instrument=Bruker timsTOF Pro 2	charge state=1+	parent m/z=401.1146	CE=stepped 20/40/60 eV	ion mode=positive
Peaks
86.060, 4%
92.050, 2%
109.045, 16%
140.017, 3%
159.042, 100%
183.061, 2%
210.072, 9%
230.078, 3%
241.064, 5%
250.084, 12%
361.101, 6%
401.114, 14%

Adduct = [M+H]+
Neutral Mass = 400.1068
Precursor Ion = C18H20F3N2O3S+
Fragments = 250.084 C14H11F3N+, 159.042 C8H6F3+, 109.045 C7H6F+
Formula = C18H19F3N2O3S
Rdbe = 9
Groups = aniline nitrogen; sulfonamide; benzene ring; morpholine; trifluoromethyl
Smiles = O=S(=O)(c1cccc(NCc2ccccc2C(F)(F)F)c1)N1CCOCC1
